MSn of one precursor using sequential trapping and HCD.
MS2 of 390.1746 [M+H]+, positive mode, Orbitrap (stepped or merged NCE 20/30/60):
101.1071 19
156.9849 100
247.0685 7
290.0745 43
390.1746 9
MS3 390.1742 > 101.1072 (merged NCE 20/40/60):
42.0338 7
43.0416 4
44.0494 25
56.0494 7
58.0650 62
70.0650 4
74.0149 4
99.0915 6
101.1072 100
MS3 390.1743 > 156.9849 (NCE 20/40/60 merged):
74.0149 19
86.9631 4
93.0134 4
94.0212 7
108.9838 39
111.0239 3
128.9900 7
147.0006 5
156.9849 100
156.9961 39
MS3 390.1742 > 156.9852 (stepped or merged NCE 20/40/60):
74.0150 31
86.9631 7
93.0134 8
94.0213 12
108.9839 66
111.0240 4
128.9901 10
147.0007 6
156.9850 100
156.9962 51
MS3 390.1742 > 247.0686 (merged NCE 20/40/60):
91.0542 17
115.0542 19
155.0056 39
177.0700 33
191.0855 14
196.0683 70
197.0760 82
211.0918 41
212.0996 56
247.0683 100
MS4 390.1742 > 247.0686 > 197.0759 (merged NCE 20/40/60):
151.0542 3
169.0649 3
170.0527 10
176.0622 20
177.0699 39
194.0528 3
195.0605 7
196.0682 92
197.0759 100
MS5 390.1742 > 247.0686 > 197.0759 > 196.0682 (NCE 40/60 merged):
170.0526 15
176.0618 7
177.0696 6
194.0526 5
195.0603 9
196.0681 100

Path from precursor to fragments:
C21H26ClFN3O+ -(C16H13ClFNO)-> C5H13N2+
C21H26ClFN3O+ -(C14H23N3)-> C7H3ClFO+
C21H26ClFN3O+ -(C14H23N3)-> C7H3ClFO+
Formula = C21H25ClFN3O
Smiles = Cc1ccc(C(CNC(=O)c2c(F)cccc2Cl)N2CCN(C)CC2)cc1
